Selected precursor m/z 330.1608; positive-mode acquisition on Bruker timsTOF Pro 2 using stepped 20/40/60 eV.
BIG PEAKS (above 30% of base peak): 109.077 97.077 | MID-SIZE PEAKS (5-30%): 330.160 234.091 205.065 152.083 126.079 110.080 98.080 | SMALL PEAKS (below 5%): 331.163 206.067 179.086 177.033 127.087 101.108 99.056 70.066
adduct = [M+H]+
neutral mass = 329.1522
formula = C13H23N5O3S
groups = sulfonamide; urea; pyrazole
name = N-[(1,5-dimethyl-1H-pyrazol-4-yl)methyl]-4-methanesulfonyl-1,4-diazepane-1-carboxamide
smiles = Cc1c(CNC(=O)N2CCCN(S(C)(=O)=O)CC2)cnn1C
